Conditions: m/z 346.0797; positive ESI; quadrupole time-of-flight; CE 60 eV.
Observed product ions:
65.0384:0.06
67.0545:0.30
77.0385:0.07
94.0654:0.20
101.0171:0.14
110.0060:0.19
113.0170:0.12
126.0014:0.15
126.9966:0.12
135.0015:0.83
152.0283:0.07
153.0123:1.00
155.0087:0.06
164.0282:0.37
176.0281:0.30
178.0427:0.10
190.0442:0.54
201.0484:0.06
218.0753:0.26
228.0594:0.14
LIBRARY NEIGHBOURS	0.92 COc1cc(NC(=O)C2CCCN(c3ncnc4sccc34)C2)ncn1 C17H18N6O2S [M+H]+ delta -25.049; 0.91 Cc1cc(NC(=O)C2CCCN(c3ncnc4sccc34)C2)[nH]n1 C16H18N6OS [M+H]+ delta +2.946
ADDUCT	[M+H]+
FORMULA	C15H15N5OS2
FRAGMENTS	218.0753 C11H12N3S+; 190.0442 C9H8N3S+; 176.0281 C8H6N3S+; 164.0282 C7H6N3S+; 153.0123 C6H5N2OS+; 135.0015 C6H3N2S+; 94.0654 C6H8N+; 67.0545 C5H7+
SMILES	O=C(Nc1nccs1)C1CCCN(c2ncnc3sccc23)C1
